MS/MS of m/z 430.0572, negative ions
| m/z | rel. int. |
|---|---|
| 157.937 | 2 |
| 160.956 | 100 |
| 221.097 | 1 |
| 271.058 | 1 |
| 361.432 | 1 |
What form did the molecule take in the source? [M+HCOO]-. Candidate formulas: C16H17Cl2N3O4 (-1.6 ppm), C10H17ClF4N3O4P (+2.2 ppm), C14H12FN3O9 (+8.4 ppm); 174 CHNOPSFCl formulas within 10 ppm. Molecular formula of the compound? C16H17Cl2N3O4. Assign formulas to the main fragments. 160.956 C6H3Cl2O-. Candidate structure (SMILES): O(CC(=O)N1CC(O)CC1c1nnc(CC)o1)c1cc(Cl)cc(Cl)c1. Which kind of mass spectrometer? Bruker timsTOF Pro 2. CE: 40 eV. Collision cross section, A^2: 191.9.
